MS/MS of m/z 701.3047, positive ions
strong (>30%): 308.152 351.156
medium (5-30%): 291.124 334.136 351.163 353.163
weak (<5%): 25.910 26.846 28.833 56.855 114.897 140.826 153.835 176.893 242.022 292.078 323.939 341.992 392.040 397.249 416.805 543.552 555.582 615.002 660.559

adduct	[2M+H]+
formula	C18H18N6O2
smiles	c1ccc(-c2n[nH]c(C)n2)cc1NC(=O)c1ccc(CNC(N)=O)cc1
instrument	Bruker timsTOF Pro 2
collision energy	40 eV
ccs	198.4
